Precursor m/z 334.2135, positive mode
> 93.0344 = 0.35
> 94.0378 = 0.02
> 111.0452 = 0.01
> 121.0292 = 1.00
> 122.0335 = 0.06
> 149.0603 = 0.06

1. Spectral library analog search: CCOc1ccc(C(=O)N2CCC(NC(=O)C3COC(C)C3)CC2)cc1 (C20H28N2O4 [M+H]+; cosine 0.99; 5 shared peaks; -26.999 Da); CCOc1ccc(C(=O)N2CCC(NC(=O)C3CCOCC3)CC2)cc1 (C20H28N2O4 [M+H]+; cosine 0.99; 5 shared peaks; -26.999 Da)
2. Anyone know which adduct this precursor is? [M+H]+
3. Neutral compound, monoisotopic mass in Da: 333.2052
4. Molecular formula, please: C18H27N3O3
5. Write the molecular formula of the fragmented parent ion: C18H28N3O3+
6. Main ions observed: 149.0603 C9H9O2+, 121.0292 C7H5O2+, 93.0344 C6H5O+
7. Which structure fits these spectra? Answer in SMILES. CCOc1ccc(C(=O)N2CCC(NC(=O)N(C)CC)CC2)cc1
8. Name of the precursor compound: 1-[1-(4-ethoxybenzoyl)piperidin-4-yl]-3-ethyl-3-methylurea
9. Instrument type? Bruker timsTOF Pro 2
10. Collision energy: 60 eV
11. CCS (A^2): 185.8
